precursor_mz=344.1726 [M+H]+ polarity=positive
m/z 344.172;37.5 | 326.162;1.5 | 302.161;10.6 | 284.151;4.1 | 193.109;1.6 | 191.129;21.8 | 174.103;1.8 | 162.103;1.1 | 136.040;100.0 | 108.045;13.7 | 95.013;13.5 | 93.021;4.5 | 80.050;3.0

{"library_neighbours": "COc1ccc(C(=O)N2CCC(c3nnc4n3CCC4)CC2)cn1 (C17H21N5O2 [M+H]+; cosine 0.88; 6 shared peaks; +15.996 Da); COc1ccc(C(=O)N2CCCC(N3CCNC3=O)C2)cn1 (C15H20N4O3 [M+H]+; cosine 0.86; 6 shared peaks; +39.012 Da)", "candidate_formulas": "C14H22FN5O4 (-0.8 ppm), C17H21N5O3 (+2.6 ppm), C14H25ClF3N3O (+4.4 ppm), C12H22ClN9O (+5.1 ppm), C14H23ClFN7 (-10.0 ppm); 42 CHNOPSFCl formulas within 10 ppm", "formula": "C17H21N5O3", "rdbe": "10", "smiles": "COc1ccc(C(=O)N2CCCC(c3n[nH]cc3NC(C)=O)C2)cn1", "instrument": "Bruker timsTOF Pro 2", "collision_energy": "stepped 20/40/60 eV", "ccs": "180.9"}
